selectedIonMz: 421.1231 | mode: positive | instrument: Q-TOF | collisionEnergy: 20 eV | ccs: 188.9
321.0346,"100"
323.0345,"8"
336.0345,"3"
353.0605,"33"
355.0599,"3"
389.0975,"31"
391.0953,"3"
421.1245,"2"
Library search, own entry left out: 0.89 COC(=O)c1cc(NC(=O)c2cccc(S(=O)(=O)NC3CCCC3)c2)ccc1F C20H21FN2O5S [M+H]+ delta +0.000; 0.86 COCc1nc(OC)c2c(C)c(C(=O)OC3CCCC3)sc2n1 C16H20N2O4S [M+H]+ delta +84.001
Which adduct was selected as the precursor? [M+H]+
State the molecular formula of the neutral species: C20H21FN2O5S
Which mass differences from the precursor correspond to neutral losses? CH4O (methanol) to 389.0975
Substructures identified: ester; amide; methoxy; sulfonamide; benzene ring; aryl fluoride
Suggested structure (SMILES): c1c(C(=O)Nc2cc(C(=O)OC)ccc2F)cccc1S(=O)(=O)NC1CCCC1
